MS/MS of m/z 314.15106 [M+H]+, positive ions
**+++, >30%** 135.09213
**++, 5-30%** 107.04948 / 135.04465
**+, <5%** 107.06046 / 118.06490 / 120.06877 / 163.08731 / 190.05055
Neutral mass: 313.1426. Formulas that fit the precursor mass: C15H24NO4P (-1.6 ppm), C16H24ClNO3 (-2.2 ppm), C17H19N3O3 (+3.6 ppm); 16 CHNOPSFCl formulas within 5 ppm. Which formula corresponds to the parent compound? C17H19N3O3. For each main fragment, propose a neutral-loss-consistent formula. 163.08731 C9H11N2O+; 135.09213 C8H11N2+; 135.04465 C8H7O2+; 107.04948 C7H7O+. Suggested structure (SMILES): O=C(Cc1cn2c(n1)CCCC2)NCc1ccc(C(=O)O)cc1. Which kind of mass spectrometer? Orbitrap ID-X. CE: NCE 60.
